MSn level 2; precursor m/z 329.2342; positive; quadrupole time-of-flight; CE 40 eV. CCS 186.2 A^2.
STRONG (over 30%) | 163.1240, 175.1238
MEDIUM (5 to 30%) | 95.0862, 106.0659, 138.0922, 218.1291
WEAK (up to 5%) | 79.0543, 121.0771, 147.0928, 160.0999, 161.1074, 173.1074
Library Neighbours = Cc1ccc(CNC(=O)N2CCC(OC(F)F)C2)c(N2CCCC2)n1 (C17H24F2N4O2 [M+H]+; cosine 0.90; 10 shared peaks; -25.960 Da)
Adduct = [M+H]+
Formula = C19H28N4O
Smiles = Cc1ccc(CNC(=O)N2CC3CCCC3C2)c(N2CCCC2)n1
